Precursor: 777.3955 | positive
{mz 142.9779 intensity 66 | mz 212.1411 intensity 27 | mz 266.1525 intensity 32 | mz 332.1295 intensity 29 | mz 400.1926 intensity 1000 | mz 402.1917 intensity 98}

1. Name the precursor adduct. [2M+Na]+
2. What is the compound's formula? C21H31NO3S
3. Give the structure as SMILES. O=C(CCS(=O)(=O)C1CCCC1)N1CCC(CCc2ccccc2)CC1
4. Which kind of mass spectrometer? Bruker timsTOF Pro 2
5. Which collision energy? 60 eV
6. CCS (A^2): 284.8
